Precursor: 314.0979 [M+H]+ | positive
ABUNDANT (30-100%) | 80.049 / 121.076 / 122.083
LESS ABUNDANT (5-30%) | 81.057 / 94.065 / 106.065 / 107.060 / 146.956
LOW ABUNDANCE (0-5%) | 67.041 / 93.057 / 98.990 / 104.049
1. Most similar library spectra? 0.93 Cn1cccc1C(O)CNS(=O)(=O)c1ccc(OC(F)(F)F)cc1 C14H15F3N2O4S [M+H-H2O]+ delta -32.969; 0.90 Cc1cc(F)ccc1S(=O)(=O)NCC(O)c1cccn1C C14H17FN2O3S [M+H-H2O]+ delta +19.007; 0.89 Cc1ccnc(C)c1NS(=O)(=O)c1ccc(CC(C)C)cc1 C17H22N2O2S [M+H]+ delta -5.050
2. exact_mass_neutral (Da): 313.0919
3. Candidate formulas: C13H14ClF2N5 (+0.1 ppm), C13H13F6NO (+1.6 ppm), C12H21ClFNO3S (-2.7 ppm), C10H21Cl2N5S (+3.7 ppm), C13H19N3O2S2 (-4.0 ppm); 26 CHNOPSFCl formulas within 5 ppm
4. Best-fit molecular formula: C13H19N3O2S2
5. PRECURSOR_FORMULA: C13H20N3O2S2+
6. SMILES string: CN(C)C(CNS(=O)(=O)c1cccs1)c1cccn1C
7. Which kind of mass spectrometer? Orbitrap ID-X
8. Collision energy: NCE 60%
